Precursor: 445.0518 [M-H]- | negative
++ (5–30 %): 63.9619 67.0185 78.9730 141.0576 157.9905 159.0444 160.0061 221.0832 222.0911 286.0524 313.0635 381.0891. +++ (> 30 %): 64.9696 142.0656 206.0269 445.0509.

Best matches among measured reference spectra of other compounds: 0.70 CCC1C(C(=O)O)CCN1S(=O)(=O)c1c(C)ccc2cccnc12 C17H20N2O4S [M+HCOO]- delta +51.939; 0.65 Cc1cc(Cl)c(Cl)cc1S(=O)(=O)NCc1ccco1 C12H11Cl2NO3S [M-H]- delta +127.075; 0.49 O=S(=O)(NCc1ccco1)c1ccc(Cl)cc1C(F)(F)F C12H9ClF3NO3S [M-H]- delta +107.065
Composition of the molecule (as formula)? C20H18N2O6S2
Assigned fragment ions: 206.0269 C10H8NO2S-, 160.0061 C5H6NO3S-, 67.0185 C4H3O-, 64.9696 HO2S-, 63.9619 O2S-
Rings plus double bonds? 13
Give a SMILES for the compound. O=S(=O)(NCc1ccco1)c1cccc2c(S(=O)(=O)NCc3ccco3)cccc12
Which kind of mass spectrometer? Orbitrap ID-X, MSn scans merged into one pseudo-MS2
Energy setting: merged NCE 20/40/45/60
